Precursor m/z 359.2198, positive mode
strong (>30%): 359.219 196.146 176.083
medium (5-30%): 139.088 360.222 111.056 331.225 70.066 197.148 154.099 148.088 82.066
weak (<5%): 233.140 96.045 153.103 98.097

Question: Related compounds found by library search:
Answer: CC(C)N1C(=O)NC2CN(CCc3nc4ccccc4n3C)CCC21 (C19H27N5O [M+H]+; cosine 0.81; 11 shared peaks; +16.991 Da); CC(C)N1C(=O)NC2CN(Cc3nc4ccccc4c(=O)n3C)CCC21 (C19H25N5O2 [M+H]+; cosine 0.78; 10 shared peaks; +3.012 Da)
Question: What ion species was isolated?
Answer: [M+H]+
Question: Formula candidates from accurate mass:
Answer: C18H26N6O2 (+2.2 ppm), C15H30ClF3N4 (+3.9 ppm), C22H30O4 (-5.3 ppm), C13H26F4N6O (+5.9 ppm), C15H32F2N2O3S (+6.6 ppm); 40 CHNOPSFCl formulas within 10 ppm
Question: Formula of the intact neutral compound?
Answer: C18H26N6O2
Question: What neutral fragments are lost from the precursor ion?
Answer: CO (carbon monoxide) to 331.225
Question: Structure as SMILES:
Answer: Cc1c(-c2cc(CN3CCC4C(C3)NC(=O)N4C(C)C)on2)cnn1C
Question: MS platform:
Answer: Bruker timsTOF Pro 2
Question: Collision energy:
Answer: stepped 20/40/60 eV
Question: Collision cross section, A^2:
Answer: 196.2
